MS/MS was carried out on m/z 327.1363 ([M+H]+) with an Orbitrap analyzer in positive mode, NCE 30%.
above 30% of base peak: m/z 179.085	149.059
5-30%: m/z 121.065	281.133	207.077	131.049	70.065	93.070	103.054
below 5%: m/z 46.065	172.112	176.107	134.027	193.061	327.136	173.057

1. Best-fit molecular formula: C15H22N2O4S
2. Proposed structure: CCNS(=O)(=O)C1CCN(C(C(=O)O)c2ccccc2C)C1
